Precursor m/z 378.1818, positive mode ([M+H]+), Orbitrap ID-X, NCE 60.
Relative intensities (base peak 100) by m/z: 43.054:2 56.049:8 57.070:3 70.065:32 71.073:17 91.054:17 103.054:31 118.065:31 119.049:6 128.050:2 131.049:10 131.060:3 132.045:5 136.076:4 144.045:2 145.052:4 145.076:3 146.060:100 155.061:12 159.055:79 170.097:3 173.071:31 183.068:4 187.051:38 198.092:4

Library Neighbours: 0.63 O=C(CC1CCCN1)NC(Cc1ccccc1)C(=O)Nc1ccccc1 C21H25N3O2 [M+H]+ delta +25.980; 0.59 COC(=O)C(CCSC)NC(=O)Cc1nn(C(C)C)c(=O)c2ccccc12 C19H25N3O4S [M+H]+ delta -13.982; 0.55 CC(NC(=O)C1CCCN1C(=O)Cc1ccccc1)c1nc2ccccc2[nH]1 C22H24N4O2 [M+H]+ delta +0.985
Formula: C22H23N3O3
Rdbe: 13
Smiles: CC(C)Cn1nc(CC(=O)NCC(=O)c2ccccc2)c2ccccc2c1=O
Name: EiM08-38448
